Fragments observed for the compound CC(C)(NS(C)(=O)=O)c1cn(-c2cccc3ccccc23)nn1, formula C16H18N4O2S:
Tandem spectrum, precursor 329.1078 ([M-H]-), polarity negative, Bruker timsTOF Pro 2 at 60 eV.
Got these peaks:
78.974 100 HNO2S-
93.996 100 CH4NO2S-
140.050 21
165.059 3
166.067 60
Collision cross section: 180.5
